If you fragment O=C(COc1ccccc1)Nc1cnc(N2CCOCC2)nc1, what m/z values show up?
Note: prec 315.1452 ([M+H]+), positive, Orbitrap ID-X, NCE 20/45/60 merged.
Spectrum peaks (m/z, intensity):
#mass,abundance (%),label
82.0522,7,
110.0471,29,
149.0230,21,
149.0818,9,C7H9N4+
177.0769,13,C8H9N4O+
178.0846,7,C8H10N4O+
193.1082,7,C9H13N4O+
315.1452,100,C16H19N4O3+
